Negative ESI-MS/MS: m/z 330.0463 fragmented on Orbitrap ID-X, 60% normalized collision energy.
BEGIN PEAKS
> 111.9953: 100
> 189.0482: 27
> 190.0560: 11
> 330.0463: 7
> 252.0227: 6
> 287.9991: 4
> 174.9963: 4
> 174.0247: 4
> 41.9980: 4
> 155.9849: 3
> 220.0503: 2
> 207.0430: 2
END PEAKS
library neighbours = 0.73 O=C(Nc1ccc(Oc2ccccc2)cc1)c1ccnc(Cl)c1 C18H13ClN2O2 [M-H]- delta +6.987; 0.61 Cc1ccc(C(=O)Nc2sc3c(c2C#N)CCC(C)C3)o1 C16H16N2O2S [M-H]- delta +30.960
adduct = [M-H]-
formula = C16H14ClN3OS
precursor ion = C16H13ClN3OS-
diagnostic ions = 41.9980 = cyanate
rdbe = 11
smiles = CC1CCc2c(sc(NC(=O)c3cccnc3Cl)c2C#N)C1
